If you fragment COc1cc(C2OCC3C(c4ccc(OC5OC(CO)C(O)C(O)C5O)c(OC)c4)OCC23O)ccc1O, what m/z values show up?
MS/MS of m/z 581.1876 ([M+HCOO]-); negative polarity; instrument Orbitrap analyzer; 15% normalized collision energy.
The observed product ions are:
{"mz_array": [193.050,211.060,373.127,535.180],
 "intensity_array": [4,5,100,5]}
